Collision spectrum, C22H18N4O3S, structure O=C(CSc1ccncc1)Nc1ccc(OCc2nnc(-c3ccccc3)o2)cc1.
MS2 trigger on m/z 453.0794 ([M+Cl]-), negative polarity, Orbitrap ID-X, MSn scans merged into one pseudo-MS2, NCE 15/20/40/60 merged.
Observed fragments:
large | 110.007 [C5H4NS-], 134.025 [C7H4NO2-], 258.046, 417.103 [C22H17N4O3S-]
medium | 78.035 [C5H4N-], 106.030 [C6H4NO-], 137.006 [C7H5OS-]
small | 41.998 [CNO-], 138.014, 453.078
